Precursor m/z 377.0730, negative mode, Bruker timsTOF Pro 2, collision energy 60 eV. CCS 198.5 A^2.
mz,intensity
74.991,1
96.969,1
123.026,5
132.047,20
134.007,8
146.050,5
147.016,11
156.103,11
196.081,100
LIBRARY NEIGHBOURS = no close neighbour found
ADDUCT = [M-H]-
FORMULA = C18H19ClN2O3S
FRAGMENTS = 156.103 C8H14NO2-
NAME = 3-{1-[2-(2-chlorophenyl)-1,3-thiazole-4-carbonyl]piperidin-3-yl}propanoic acid
SMILES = O=C(O)CCC1CCCN(C(=O)c2csc(-c3ccccc3Cl)n2)C1
